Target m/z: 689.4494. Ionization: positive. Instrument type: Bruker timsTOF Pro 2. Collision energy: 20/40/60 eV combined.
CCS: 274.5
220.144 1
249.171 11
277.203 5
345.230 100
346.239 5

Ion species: [2M+H]+. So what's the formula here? C19H28N4O2. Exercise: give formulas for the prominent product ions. 345.230 C19H29N4O2+, 277.203 C15H25N4O+, 249.171 C13H21N4O+. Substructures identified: amide, pyrrolidine, imidazole. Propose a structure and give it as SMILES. Cn1cncc1C1CN(C(=O)CC2CCC2)CC1CNC(=O)C1CC1.
